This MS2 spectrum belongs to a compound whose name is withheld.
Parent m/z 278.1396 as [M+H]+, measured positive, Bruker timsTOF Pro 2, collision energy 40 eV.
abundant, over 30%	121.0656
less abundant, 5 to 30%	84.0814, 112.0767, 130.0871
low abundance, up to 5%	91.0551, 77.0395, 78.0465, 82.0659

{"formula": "C15H19NO4", "name": "1-[2-(4-methoxyphenyl)acetyl]-3-methylpyrrolidine-3-carboxylic acid", "smiles": "COc1ccc(CC(=O)N2CCC(C)(C(=O)O)C2)cc1"}
